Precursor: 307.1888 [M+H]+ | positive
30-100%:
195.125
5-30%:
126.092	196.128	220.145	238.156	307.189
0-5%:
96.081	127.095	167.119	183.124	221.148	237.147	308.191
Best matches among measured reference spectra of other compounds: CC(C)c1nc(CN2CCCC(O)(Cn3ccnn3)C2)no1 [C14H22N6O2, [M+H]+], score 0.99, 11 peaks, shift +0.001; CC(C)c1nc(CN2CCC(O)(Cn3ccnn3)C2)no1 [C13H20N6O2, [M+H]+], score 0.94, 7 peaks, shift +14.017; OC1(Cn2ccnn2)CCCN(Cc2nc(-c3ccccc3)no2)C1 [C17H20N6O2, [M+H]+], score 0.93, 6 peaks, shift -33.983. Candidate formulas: C11H23FN6O3 (-0.1 ppm), C14H22N6O2 (+3.6 ppm), C14H30N2OS2 (+5.1 ppm), C9H22F4N6O (+7.8 ppm); 18 CHNOPSFCl formulas within 10 ppm. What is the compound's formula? C14H22N6O2. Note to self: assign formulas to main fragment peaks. 238.156 C12H20N3O2+, 220.145 C12H18N3O+, 195.125 C9H15N4O+, 167.119 C9H15N2O+, 126.092 C7H12NO+. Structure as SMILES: CCCc1nc(CN2CCCC(O)(Cn3ccnn3)C2)no1. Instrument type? Bruker timsTOF Pro 2. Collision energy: 20 eV.
